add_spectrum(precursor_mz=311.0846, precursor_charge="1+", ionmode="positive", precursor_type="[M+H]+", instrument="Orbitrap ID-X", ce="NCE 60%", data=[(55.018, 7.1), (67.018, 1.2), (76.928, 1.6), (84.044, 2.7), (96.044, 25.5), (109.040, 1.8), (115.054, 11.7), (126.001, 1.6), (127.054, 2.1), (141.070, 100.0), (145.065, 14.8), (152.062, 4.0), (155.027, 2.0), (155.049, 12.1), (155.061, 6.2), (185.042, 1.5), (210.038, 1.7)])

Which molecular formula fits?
C17H14N2O2S
Suggested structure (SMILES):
c1ccc(C(=O)CSc2nc(=O)cc(C)[nH]2)c2ccccc12
